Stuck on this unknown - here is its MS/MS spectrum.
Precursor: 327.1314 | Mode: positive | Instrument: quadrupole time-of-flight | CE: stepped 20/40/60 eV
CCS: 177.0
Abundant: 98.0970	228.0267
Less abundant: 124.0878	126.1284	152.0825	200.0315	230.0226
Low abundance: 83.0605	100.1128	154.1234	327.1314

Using [M+H]+, the arithmetic 327.1314 - 1.0073 gives 326.1241 Da for M.
Formula: C14H22N4OS2, +1.9 ppm, RDBE 6 (one of 54 candidates at 10 ppm).
Assigned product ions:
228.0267 C8H10N3OS2+, loss of C6H13N
200.0315 C7H10N3S2+, loss of C7H13NO
154.1234 C9H16NO+, loss of C5H7N3S2
126.1284 C8H16N+, loss of C6H7N3OS2
98.0970 C6H12N+, loss of C8H11N3OS2
Annotation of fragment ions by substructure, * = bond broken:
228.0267 *C(=O)C(C)Sc1nnc(NC2CC2)s1
200.0315 *C(C)Sc1nnc(NC2CC2)s1
154.1234 *C(C)C(=O)N1CCCCCC1
98.0970 *N1CCCCCC1
What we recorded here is 1-(azepan-1-yl)-2-{[5-(cyclopropylamino)-1,3,4-thiadiazol-2-yl]sulfanyl}propan-1-one, with formula C14H22N4OS2 and SMILES CC(Sc1nnc(NC2CC2)s1)C(=O)N1CCCCCC1.
